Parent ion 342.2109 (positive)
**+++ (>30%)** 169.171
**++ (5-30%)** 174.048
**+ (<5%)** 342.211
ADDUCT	[M+H]+
CANDIDATE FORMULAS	C11H31N7OS2 (+1.4 ppm), C16H25F2N5O (+2.7 ppm), C10H27N7O6 (+3.9 ppm), C11H28FN7O2S (+7.9 ppm); 23 CHNOPSFCl formulas within 10 ppm
FORMULA	C16H25F2N5O
RDBE	6
SMILES	C1CCCC(N2CCN(C(=O)Nc3ccn(CC(F)F)n3)CC2)C1
INSTRUMENT	Bruker timsTOF Pro 2
COLLISION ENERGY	20 eV
CCS	180.1
